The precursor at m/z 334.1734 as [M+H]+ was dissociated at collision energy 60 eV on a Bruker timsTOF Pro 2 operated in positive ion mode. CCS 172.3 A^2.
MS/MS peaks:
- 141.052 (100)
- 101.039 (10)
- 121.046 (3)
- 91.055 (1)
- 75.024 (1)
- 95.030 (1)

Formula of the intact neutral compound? C18H21F2N3O
List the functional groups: tertiary amine; benzene ring; pyrrolidine; aryl fluoride
Structure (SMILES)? CCc1nnc(C23CCC2CCN3Cc2c(F)ccc(C)c2F)o1
